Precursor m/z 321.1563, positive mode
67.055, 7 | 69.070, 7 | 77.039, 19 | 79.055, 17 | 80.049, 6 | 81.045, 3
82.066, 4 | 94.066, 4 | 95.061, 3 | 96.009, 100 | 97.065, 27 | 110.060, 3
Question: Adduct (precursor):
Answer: [M+H]+
Question: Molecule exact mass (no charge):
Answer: 320.1485
Question: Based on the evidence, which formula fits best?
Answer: C15H20N4O4
Question: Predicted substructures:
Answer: amide
Question: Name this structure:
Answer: N-[(oxan-4-yl)[3-(propan-2-yl)-1,2,4-oxadiazol-5-yl]methyl]-1,2-oxazole-3-carboxamide
Question: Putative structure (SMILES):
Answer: CC(C)c1noc(C(NC(=O)c2ccon2)C2CCOCC2)n1
Question: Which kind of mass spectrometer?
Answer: Bruker timsTOF Pro 2
Question: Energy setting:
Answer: 60 eV
Question: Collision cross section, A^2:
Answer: 174.5
